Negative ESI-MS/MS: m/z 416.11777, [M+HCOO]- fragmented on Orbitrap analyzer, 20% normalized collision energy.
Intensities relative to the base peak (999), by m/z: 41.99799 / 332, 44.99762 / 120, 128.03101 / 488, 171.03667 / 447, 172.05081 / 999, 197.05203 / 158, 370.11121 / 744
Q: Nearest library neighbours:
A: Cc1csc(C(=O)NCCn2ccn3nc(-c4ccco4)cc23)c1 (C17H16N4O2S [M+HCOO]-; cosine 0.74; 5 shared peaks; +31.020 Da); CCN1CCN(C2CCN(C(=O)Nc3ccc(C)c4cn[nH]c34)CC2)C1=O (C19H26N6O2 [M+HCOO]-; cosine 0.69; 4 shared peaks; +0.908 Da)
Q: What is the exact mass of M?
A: 371.1194
Q: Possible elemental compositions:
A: C18H15F2N5O2 (+0.5 ppm), C19H19FN3O2P (-0.9 ppm), C10H22N5O8P (-2.8 ppm); 49 CHNOPSFCl formulas within 5 ppm
Q: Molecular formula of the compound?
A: C18H15F2N5O2
Q: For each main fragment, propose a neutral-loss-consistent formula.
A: 370.11121 C18H14F2N5O2-; 172.05081 C9H6N3O-; 41.99799 CNO-
Q: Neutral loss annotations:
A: CH2O2 (formic acid from the adduct) to 370.11121
Q: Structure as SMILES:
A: O=C(NCCn1nc(-c2cccnc2)ccc1=O)Nc1ccc(F)cc1F
